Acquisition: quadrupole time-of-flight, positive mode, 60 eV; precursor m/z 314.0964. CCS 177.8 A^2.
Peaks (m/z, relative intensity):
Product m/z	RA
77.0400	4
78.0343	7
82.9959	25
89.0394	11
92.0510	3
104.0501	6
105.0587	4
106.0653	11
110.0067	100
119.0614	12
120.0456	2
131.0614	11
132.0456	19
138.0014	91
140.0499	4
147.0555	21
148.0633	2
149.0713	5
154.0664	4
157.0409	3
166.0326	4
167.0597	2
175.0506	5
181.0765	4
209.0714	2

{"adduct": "[M+H]+", "neutral_mass": "313.0885", "precursor_ion": "C16H16N3O2S+", "fragments": "147.0555 C8H7N2O+; 138.0014 C6H4NOS+; 132.0456 C8H6NO+; 131.0614 C8H7N2+; 119.0614 C7H7N2+; 110.0067 C5H4NS+; 106.0653 C7H8N+; 89.0394 C7H5+", "formula": "C16H15N3O2S", "rdbe": "11", "groups": "amide; lactam; thioether; benzene ring; pyridine", "smiles": "CCSc1ccc(C(=O)Nc2ccc3c(c2)C(=O)NC3)cn1"}
